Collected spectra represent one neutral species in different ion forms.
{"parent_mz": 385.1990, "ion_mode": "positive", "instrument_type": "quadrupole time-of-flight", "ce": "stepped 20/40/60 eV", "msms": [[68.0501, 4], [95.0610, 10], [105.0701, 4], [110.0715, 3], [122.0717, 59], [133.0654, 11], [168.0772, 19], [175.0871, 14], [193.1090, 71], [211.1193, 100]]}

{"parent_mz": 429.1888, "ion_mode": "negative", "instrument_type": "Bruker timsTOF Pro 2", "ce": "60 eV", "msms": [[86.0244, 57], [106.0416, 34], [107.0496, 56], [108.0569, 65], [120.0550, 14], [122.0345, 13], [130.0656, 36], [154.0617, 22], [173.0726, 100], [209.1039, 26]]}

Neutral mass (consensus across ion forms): 384.1917 from 385.1990 as [M+H]+, 384.1906 from 429.1888 as [M+HCOO]-
Question: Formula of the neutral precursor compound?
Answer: C19H24N6O3
Question: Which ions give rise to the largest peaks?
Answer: from the [M+H]+ precursor, 211.1193 C9H15N4O2+; 193.1090 C9H13N4O+; 175.0871 C10H11N2O+; 168.0772 C7H10N3O2+; 122.0717 C6H8N3+
Question: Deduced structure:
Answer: Cc1ccc(-c2nnc(C(C)Nc3cnn(CC(=O)NCCO)c3)o2)cc1C
